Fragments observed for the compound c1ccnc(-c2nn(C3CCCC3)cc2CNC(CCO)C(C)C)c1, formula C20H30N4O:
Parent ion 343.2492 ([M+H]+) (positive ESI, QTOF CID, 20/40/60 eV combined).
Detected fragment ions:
MINOR (below 5%): m/z 103.055
INTERMEDIATE (5-30%): m/z 130.066 [C9H8N+] / 343.250 [C20H31N4O+]
DOMINANT (above 30% of base peak): m/z 158.072 [C9H8N3+] / 226.135 [C14H16N3+]
CCS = 188.7
